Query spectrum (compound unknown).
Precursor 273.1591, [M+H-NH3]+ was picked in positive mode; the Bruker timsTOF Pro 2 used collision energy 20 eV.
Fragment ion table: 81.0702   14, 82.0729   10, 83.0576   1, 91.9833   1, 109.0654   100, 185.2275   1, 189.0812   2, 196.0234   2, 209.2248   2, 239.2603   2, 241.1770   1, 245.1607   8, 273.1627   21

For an [M+H-NH3]+ ion, the uncharged species has mass 273.1591 + 16.0193 = 289.1784 Da.
Formula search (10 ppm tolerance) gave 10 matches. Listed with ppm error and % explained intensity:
C11H24ClN7 +0.7 ppm, 79%
C16H23N3O2 -2.3 ppm, 81%
C9H23N9S -4.6 ppm, 81%
C13H24FN3O3 -6.2 ppm, 81%
C12H19N9 +7.0 ppm, 79%
Coverage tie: C16H23N3O2 and C9H23N9S. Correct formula C16H23N3O2, mass error -2.3 ppm, RDBE 7.
Fragment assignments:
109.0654 C7H9O+, loss of C9H12N2O
81.0702 C6H9+, loss of C10H12N2O2
Give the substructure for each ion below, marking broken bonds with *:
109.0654 *C(=O)C1CCCCC1*
81.0702 *C1CCCCC1*
Compound: CC(C)c1ccc(C(=O)NC2CCCCC2C(N)=O)nc1; Formula: C16H23N3O2
